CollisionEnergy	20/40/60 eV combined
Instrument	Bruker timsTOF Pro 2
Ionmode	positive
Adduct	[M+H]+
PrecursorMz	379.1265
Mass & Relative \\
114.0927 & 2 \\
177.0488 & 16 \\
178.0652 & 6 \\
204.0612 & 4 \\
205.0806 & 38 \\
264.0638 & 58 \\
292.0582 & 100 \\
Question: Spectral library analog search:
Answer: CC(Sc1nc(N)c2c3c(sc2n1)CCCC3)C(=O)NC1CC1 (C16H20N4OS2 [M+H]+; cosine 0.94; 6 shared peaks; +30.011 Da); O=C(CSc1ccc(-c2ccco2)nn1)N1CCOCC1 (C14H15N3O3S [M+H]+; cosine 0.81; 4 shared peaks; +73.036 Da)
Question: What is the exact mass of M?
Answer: 378.1184
Question: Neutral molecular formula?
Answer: C17H22N4O2S2
Question: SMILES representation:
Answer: CC(Sc1nc(N)c2c3c(sc2n1)CCCC3)C(=O)N1CCOCC1
